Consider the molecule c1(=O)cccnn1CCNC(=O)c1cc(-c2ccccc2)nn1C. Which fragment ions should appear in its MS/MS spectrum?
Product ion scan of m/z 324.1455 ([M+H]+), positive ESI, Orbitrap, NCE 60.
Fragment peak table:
• 97.0395 (5)
• 116.0493 (59)
• 123.0551 (40)
• 142.0526 (2)
• 157.0759 (13)
• 159.0915 (7)
• 171.0554 (2)
• 185.0709 (100)
• 228.1132 (11)
